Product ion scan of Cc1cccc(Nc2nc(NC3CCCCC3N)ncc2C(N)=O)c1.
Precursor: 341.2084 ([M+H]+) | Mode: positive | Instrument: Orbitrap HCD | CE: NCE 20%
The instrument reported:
98.096 5
227.093 2
244.119 4
307.155 12
324.182 37
341.208 100
